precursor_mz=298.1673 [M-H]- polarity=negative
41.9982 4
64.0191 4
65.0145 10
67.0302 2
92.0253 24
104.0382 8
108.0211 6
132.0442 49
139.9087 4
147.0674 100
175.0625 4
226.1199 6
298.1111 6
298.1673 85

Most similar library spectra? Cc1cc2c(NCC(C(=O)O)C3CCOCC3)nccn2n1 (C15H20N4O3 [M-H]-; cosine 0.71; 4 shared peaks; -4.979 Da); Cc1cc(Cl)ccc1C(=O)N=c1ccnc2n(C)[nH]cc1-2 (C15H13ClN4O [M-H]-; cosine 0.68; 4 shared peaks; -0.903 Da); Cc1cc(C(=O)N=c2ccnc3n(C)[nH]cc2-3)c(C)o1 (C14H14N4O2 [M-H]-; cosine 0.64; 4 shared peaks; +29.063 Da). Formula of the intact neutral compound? C16H21N5O. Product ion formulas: 147.0674 C7H7N4-, 132.0442 C6H4N4-, 92.0253 C4H2N3-, 65.0145 C3HN2-, 64.0191 C4H2N-. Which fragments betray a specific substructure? 41.9982 = cyanate. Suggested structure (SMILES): Cn1ccc(-c2[nH]ncc2C(=O)NC2CC23CCCCC3)n1. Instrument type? Orbitrap ID-X, MSn scans merged into one pseudo-MS2. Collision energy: merged NCE 20/40/45/60.
